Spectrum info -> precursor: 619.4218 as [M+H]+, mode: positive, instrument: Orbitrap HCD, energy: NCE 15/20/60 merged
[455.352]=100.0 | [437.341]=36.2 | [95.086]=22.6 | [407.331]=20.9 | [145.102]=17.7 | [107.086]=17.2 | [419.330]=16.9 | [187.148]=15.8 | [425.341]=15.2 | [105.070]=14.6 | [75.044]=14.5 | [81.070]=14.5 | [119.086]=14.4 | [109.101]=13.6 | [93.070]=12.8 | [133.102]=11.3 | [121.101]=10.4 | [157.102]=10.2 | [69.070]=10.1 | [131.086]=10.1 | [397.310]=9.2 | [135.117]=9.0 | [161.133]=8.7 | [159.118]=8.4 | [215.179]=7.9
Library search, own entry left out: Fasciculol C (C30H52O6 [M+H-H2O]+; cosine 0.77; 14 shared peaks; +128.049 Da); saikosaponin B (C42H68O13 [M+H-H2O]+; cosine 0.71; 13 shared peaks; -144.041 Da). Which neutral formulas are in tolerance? C36H58O8 (+2.2 ppm), C38H55FN4S (+2.2 ppm), C26H56F2N6O8 (+2.8 ppm); 102 CHNOPSFCl formulas within 5 ppm. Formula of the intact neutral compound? C36H58O8. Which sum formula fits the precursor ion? C36H59O8+. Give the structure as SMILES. CC1OC(OC2CCC3(C)C(CCC4(C)C3C=CC35OCC6(CCC(C)(C)CC63)C(O)CC45C)C2(C)CO)C(O)C(O)C1O. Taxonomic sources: Bupleurum chinense, Bupleurum marginatum.
